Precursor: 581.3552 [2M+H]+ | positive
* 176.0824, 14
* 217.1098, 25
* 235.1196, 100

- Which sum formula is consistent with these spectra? C15H22N4O2
- Best-matching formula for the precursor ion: C30H45N8O4+
- Identify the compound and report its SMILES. CN(C(=O)c1cc(N2CCNC(=O)C2)ccn1)C(C)(C)C
- Which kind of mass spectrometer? Bruker timsTOF Pro 2
- Energy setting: 60 eV
- CCS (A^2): 236.2
